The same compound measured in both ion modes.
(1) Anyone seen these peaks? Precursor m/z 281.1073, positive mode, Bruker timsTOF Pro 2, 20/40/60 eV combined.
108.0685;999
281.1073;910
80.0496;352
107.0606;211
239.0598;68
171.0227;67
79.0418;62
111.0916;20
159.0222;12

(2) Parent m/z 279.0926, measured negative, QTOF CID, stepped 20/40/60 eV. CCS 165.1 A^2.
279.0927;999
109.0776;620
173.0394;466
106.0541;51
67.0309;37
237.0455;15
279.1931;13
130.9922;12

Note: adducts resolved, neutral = 280.1000 from 281.1073 as [M+H]+; 280.0999 from 279.0926 as [M-H]-.
- Formula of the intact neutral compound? C12H16N4O2S
- Peak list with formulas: from the [M+H]+ precursor, 239.0598 C9H11N4O2S+, 171.0227 C6H7N2O2S+, 108.0685 C6H8N2+, 107.0606 C6H7N2+, 80.0496 C5H6N+
- SMILES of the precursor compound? c1(NS(=O)(=O)c2cnn(C(C)C)c2)cnccc1C
